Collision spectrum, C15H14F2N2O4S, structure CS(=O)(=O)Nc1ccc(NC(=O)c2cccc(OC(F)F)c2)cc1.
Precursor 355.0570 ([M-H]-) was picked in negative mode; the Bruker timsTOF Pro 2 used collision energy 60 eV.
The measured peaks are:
- > 30 %: 78.986,92.027,93.035,106.030,133.041,226.075,227.083
- 5–30 %: 76.971,101.014,105.047,191.055,191.060,210.038,225.065,249.060,250.058
